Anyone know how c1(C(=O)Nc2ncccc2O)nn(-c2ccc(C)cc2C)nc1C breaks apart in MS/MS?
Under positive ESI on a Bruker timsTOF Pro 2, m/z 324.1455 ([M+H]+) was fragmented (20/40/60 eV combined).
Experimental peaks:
91.055 ... 11 C7H7+
105.071 ... 8 C8H9+
118.066 ... 8
145.077 ... 13
159.093 ... 6
214.098 ... 100 C12H12N3O+
306.136 ... 14 C17H16N5O+
324.147 ... 60 C17H18N5O2+
